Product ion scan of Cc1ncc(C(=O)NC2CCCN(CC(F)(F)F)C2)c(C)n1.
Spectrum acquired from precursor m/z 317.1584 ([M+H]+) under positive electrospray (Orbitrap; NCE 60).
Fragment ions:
166.0839 <77> <C7H11F3N+>
138.0524 <23> <C5H7F3N+>
135.0551 <100> <C7H7N2O+>
110.0210 <23> <C3H3F3N+>
107.0601 <44> <C6H7N2+>
94.0284 <97>
80.0492 <29> <C5H6N+>
53.0020 <23> <C3HO+>
